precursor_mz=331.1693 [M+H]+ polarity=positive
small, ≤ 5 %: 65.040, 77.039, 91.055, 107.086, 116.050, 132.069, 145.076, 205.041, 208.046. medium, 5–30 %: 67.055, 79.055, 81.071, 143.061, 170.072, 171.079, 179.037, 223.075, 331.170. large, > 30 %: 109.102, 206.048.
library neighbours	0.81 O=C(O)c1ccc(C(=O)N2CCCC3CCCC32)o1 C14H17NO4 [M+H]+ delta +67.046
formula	C18H23ClN4
precursor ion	C18H24ClN4+
fragments	223.075 C10H12ClN4+, 206.048 C10H9ClN3+, 171.079 C10H9N3+, 170.072 C10H8N3+, 109.102 C8H13+, 81.071 C6H9+, 79.055 C6H7+, 67.055 C5H7+
smiles	CC(NCc1ccc(C)nc1-n1cc(Cl)cn1)C1CC1C1CC1
instrument	Bruker timsTOF Pro 2
collision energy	stepped 20/40/60 eV
ccs	183.4
